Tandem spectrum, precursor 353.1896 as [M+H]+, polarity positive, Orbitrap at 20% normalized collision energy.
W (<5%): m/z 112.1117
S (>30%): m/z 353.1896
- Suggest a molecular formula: C18H28N2O3S
- Candidate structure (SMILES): O=S(=O)(c1cccc(O)c1)N1CCCC1CCN1CCC(C)CC1
